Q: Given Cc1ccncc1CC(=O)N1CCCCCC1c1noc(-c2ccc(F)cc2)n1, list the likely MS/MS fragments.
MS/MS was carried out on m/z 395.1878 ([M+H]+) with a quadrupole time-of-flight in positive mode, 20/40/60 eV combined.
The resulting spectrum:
395.190 100
98.097 64
106.066 18
134.061 16
123.025 6
262.136 4
77.039 2
79.055 2
